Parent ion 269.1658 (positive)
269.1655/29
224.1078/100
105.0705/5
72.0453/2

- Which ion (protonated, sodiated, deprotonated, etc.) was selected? [M+H]+
- Neutral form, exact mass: 268.1576
- Proposed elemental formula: C17H20N2O
- Assign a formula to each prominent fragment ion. 224.1078 C15H14NO+, 105.0705 C8H9+
- Functional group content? amide, aniline nitrogen, benzene ring
- Propose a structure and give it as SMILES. Cc1cccc(CNc2ccc(C(=O)N(C)C)cc2)c1
- Instrument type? Bruker timsTOF Pro 2
- CE: 20 eV
- CCS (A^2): 171.4
